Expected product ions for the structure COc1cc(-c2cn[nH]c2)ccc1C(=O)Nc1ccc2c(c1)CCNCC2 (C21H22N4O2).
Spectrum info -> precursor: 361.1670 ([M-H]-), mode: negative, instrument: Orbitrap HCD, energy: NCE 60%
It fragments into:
above 30% of base peak: 130.0532, 147.0447, 158.0481, 185.0349, 345.1341
5-30%: 157.0405, 183.0196, 346.1420
